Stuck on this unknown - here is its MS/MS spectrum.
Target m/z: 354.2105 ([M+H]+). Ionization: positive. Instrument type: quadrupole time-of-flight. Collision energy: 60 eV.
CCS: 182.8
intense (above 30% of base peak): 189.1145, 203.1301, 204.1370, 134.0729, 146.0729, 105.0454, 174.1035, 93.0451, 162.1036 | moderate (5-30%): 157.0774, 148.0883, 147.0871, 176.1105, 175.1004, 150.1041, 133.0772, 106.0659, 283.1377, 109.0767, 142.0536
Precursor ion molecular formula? C17H26F2N5O+
Predicted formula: C17H25F2N5O
Total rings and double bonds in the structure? 7
Compound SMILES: Cc1nc(C(=O)N2CCC(F)(F)C2)nc(N2CCC(N(C)C)C2)c1C
